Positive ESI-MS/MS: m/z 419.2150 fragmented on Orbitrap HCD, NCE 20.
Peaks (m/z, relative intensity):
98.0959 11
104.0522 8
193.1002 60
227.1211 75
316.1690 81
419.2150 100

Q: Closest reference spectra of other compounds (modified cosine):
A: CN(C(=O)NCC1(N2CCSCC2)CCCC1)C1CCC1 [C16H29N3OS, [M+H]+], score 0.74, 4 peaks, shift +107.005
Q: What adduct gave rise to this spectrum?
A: [M+H]+
Q: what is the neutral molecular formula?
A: C18H34N4O3S2
Q: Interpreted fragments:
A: 316.1690 C14H26N3O3S+; 227.1211 C11H19N2OS+; 193.1002 C7H17N2O2S+
Q: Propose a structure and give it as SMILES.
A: CS(=O)(=O)NCC1CCCCN1C(=O)NCC1(N2CCSCC2)CCCC1
